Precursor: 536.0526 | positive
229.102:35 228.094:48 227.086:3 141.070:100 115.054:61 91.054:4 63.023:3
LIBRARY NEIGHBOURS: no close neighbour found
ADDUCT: [M+H]+
FORMULA: C27H22BrNO4S
FRAGMENTS: 141.070 C11H9+; 115.054 C9H7+; 91.054 C7H7+
RDBE: 17
CLASS: Cinnamic acids and derivatives
SMILES: COc1ccc(Br)cc1S(=O)(=O)NC(=O)C=Cc1ccccc1Cc1ccc2ccccc2c1
INSTRUMENT: Orbitrap ID-X, MSn scans merged into one pseudo-MS2
COLLISION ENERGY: stepped or merged NCE 20/30/40/60
